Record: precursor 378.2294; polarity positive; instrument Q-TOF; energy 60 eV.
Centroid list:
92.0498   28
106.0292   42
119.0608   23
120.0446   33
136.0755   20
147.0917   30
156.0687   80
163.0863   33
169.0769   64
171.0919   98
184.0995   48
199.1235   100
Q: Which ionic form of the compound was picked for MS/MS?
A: [M+H]+
Q: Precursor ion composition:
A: C22H28N5O+
Q: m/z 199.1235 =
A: C13H15N2+
Q: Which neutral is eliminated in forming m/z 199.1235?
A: C9H13N3O
Q: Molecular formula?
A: C22H27N5O
Q: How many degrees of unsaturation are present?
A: 12
Q: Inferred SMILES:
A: CCn1c(C2CCCN2C(=O)c2ccc(CN(C)C)nc2)nc2ccccc21
